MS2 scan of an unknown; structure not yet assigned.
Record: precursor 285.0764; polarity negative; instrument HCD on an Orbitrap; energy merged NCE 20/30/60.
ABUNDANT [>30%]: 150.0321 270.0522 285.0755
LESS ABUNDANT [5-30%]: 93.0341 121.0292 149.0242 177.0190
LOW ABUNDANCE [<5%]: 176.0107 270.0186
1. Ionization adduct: [M-H]-
2. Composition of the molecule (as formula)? C16H14O5
3. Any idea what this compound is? Licochalcone B
4. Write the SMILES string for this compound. COc1c(C=CC(=O)c2ccc(O)cc2)ccc(O)c1O
5. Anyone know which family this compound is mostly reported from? Fabaceae
